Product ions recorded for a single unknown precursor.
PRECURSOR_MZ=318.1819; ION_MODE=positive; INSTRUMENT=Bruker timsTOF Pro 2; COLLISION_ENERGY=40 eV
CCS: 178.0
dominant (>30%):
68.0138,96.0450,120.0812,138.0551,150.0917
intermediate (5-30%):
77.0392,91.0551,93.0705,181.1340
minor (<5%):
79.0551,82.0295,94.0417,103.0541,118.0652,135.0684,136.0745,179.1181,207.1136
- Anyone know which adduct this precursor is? [M+H]+
- Monoisotopic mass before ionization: 317.1739
- Which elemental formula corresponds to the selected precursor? C17H24N3O3+
- For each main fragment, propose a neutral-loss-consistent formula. 150.0917 C9H12NO+; 138.0551 C7H8NO2+; 120.0812 C8H10N+; 96.0450 C5H6NO+; 68.0138 C3H2NO+
- m/z 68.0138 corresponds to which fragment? C3H2NO+
- What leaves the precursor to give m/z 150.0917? C8H12N2O2
- Give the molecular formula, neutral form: C17H23N3O3
- Ring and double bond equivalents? 8
- Functional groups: amide; methoxy; pyridine
- Annotated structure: CCc1noc(C)c1C(=O)N(C)Cc1ncc(C)c(OC)c1C
